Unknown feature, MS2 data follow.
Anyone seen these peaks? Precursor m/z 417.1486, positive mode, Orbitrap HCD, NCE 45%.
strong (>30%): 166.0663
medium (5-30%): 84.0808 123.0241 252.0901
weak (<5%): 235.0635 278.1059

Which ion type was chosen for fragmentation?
[M+H]+
What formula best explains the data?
C21H22ClFN4O2
What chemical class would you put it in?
Benzene and substituted derivatives / Benzoic acids and derivatives
In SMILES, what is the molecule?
O=C(NCCN1CCC(n2c(=O)[nH]c3cc(Cl)ccc32)CC1)c1ccc(F)cc1
Name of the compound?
Halopemide
